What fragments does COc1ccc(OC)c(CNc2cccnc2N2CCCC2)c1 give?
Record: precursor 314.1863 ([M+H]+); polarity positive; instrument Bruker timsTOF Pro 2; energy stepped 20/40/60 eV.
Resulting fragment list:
[77.0388 143] | [78.0463 91] | [91.0547 307] | [106.0417 47] | [108.0574 23] | [120.0559 66] | [121.0653 658] | [123.0809 83] | [151.0761 1000] | [162.1036 112] | [170.0395 25] | [314.1875 274]
